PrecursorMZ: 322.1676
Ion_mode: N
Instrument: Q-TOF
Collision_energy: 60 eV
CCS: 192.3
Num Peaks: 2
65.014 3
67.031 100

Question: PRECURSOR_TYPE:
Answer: [M-H]-
Question: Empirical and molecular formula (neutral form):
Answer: C18H21N5O
Question: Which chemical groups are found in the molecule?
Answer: amide; benzene ring; pyrazole
Question: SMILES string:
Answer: CC(C)Cn1cc(C(=O)Nc2ccc(Cn3cccn3)cc2)cn1
